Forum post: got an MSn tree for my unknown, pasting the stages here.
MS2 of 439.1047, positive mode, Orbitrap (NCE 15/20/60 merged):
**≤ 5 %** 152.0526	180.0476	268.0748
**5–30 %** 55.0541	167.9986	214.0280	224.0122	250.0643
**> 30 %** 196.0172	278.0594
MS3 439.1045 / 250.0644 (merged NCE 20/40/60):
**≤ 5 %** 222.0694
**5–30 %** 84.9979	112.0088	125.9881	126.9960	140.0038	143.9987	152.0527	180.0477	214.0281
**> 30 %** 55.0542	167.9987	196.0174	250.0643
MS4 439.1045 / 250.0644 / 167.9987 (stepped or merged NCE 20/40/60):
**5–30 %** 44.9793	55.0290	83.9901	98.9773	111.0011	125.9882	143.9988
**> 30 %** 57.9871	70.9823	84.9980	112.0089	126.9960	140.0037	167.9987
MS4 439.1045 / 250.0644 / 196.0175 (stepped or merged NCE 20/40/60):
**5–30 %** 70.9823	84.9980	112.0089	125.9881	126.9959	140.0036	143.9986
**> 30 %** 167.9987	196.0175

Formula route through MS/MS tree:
C19H18F3N4O3S+, minus C8H6F3NO gives C11H12N3O2S+, minus C5H8N gives C6H4N2O2S+
C19H18F3N4O3S+, minus C8H6F3NO gives C11H12N3O2S+, minus C4H6 gives C7H6N3O2S+
ADDUCT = [M+H]+
FORMULA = C19H17F3N4O3S
SMILES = O=C(Cn1ncc2c(c1=O)N(CC1CC1)C(=O)CS2)Nc1ccccc1C(F)(F)F
